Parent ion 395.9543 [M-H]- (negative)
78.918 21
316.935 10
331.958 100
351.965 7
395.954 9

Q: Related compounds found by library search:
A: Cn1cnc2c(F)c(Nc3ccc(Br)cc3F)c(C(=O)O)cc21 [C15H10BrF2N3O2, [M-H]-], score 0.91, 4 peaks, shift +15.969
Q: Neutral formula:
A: C15H10BrClFN3O2
Q: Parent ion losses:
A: CO2 (carbon dioxide) to 351.965
Q: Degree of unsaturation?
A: 11
Q: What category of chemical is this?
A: Benzoic acids and derivatives
Q: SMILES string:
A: Cn1cnc2c(F)c(Nc3ccc(Br)cc3Cl)c(C(=O)O)cc21
Q: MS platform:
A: Orbitrap ID-X
Q: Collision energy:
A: NCE 20%
